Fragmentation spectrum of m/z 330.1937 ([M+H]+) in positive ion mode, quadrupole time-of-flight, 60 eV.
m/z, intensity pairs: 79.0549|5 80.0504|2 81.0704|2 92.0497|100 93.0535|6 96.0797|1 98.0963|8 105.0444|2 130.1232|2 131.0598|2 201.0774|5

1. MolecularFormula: C17H23N5O2
2. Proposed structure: n1(Cc2ccccn2)nccc1NC(=O)N1CCC(COC)CC1
